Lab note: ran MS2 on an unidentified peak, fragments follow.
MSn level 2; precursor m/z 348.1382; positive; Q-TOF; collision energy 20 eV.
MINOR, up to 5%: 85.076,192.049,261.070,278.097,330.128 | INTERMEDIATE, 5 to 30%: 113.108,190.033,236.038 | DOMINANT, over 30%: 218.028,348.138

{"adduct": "[M+H]+", "formula": "C17H21N3O3S", "smiles": "COc1ccc(-c2ncc(C(=O)N3CCNC(CCO)C3)s2)cc1"}
